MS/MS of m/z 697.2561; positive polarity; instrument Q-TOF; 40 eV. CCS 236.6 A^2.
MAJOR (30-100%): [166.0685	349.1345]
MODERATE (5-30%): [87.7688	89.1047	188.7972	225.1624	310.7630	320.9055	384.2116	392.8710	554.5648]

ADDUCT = [2M+H]+
NEUTRAL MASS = 348.1234
FORMULA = C16H17FN4O4
RDBE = 10
GROUPS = amide, alcohol, benzene ring, aryl fluoride
SMILES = O=C(c1cn(C2COCC2O)nn1)N1CCOc2cccc(F)c2C1
